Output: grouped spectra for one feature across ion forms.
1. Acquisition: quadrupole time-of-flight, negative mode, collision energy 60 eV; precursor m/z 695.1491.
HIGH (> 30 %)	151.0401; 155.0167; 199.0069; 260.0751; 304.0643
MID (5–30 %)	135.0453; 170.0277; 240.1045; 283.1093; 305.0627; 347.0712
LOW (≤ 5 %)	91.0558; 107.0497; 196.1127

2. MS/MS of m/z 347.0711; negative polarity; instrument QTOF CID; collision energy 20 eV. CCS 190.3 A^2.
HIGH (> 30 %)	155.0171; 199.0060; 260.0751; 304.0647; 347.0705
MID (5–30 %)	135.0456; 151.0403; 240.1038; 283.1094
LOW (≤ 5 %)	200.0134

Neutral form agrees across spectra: 348.0782 from 695.1491 as [2M-H]-, 348.0784 from 347.0711 as [M-H]-.
1. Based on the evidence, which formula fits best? C16H16N2O5S
2. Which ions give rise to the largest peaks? from the [M-H]- precursor, 304.0647 C15H14NO4S-, 260.0751 C14H14NO2S-, 199.0060 C8H7O4S-, 155.0171 C7H7O2S-, 135.0456 C8H7O2-
3. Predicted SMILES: Cc1cc(C(=O)O)ccc1S(=O)(=O)NC(C(N)=O)c1ccccc1
